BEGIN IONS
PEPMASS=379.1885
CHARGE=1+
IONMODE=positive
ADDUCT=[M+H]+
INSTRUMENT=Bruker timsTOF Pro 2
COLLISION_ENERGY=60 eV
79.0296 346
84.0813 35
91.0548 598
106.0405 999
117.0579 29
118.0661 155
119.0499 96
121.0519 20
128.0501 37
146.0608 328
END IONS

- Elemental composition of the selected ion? C20H23N6O2+
- For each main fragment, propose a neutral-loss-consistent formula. 146.0608 C9H8NO+; 128.0501 C9H6N+; 119.0499 C8H7O+; 118.0661 C8H8N+; 91.0548 C7H7+; 84.0813 C5H10N+; 79.0296 C4H3N2+
- Calculated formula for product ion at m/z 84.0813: C5H10N+
- Neutral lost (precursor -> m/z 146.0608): C11H15N5O
- Molecular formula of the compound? C20H22N6O2
- Substructure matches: amide; tertiary amine; benzene ring; piperidine
- Structure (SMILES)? O=C(NCc1ccc(CN2CCCCC2)cc1)c1nc(-c2cnccn2)no1
